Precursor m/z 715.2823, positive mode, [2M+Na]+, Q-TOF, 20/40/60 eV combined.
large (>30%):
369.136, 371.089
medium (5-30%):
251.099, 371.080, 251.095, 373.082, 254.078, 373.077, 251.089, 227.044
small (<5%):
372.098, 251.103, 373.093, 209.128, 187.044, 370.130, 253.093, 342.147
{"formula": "C17H22N4O2S", "precursor_ion": "C34H44N8NaO4S2+", "smiles": "Cc1nc(C)c(CC(=O)N2CCN(Cc3cccs3)CC2)c(=O)[nH]1"}
